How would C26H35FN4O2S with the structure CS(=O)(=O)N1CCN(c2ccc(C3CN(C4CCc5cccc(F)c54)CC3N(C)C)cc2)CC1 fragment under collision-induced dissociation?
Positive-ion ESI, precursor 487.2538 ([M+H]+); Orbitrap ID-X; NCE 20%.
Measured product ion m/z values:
+++ (over 30%) | 135.0603, 308.1433, 353.2011, 487.2545
++ (5 to 30%) | 221.1450, 442.1966
+ (up to 5%) | 324.1733, 351.1847, 353.1538
